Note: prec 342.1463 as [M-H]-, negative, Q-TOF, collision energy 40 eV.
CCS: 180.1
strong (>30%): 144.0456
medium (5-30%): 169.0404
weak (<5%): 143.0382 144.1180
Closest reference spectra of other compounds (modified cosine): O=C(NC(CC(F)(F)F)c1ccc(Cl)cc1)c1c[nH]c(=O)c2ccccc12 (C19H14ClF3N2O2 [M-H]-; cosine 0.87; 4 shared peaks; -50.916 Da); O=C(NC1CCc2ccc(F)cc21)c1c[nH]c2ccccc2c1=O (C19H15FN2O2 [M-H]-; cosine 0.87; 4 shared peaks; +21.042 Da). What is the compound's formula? C18H21N3O4. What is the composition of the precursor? C18H20N3O4-. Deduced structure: CNC(=O)C1(COC)CCCN1C(=O)c1cc(=O)c2ccccc2[nH]1. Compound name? 2-(methoxymethyl)-N-methyl-1-(4-oxo-1,4-dihydroquinoline-2-carbonyl)pyrrolidine-2-carboxamide.
